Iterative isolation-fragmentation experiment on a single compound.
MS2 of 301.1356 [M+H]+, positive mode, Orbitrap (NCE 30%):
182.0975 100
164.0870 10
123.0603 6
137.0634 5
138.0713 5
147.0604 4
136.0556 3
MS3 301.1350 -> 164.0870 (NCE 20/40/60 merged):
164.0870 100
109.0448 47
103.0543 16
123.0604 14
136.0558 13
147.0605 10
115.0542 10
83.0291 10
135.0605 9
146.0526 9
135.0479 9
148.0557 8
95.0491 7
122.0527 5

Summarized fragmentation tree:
C17H18FN2O2+ -(C7H7NO2)-> C10H11FN+
- Formula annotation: C17H17FN2O2
- SMILES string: c1ccc(NC(=O)N2CCOC(c3ccc(F)cc3)C2)cc1
